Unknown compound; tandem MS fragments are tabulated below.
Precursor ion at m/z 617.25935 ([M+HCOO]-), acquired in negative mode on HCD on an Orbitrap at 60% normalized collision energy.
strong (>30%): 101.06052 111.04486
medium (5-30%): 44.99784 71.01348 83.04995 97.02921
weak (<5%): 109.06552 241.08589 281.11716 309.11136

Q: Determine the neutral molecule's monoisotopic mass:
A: 572.2621
Q: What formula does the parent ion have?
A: C32H41O12-
Q: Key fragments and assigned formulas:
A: 309.11136 C19H17O4-; 111.04486 C6H7O2-; 101.06052 C5H9O2-; 97.02921 C5H5O2-; 83.04995 C5H7O-; 71.01348 C3H3O2-; 44.99784 CHO2-
Q: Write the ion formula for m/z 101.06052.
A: C5H9O2-
Q: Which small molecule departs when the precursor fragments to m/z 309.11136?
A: C13H24O8
Q: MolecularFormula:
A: C31H40O10
Q: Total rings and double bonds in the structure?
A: 12
Q: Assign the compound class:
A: Triterpenoids
Q: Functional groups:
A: ester, ketone, alcohol, furan, epoxide, steroid-type tetracycle
Q: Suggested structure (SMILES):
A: O=C(OC1CC(O)C23C4OCC5(C(O)CC2C1(C)C(O)O4)C3C(=O)CC1(C)C(c2ccoc2)CC2OC215)C(C)CC
